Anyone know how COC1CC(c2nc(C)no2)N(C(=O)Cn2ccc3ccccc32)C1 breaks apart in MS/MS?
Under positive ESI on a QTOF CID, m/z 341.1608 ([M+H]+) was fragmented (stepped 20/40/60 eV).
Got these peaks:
strong (>30%): 130.066 [C9H8N+]
medium (5-30%): 103.055 196.109 [C9H14N3O2+] 341.161 [C18H21N4O3+]
weak (<5%): 77.039 [C6H5+] 257.129 [C15H17N2O2+]
Ion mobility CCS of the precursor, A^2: 179.8
